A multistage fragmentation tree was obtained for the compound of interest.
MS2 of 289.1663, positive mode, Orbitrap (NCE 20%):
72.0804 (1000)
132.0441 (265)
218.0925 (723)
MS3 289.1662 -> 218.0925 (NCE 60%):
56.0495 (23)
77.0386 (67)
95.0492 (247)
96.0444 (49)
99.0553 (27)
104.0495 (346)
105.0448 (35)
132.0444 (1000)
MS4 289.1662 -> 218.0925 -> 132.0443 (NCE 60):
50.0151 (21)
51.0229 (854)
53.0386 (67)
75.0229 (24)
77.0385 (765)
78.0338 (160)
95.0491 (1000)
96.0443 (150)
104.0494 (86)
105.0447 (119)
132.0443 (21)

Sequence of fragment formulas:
C15H21N4O2+ -(C4H9N)-> C11H12N3O2+ -(C3H6N2O)-> C8H6NO+
Q: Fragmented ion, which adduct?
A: [M+H]+
Q: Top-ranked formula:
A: C15H20N4O2
Q: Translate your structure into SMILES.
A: O=C1NCCN1Cc1ccccc1NC(=O)N1CCCC1
